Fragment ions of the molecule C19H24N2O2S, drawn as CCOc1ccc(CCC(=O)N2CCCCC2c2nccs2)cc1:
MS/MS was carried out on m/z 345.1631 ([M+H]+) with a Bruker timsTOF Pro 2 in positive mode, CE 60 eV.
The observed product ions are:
-----
84.081 <100> C5H10N+
107.050 <79> C7H7O+
86.006 <42> C3H4NS+
77.039 <9> C6H5+
135.081 <5> C9H11O+
152.053 <3> C8H10NS+
79.055 <2> C6H7+
-----
